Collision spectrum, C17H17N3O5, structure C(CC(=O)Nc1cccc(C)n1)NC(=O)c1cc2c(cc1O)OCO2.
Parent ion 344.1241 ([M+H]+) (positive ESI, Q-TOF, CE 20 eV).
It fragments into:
S (>30%) at m/z 109.0763,163.0872,165.0188,180.1139,236.0560,344.1245.
M (5-30%) at m/z 194.0451.
W (<5%) at m/z 206.0928.
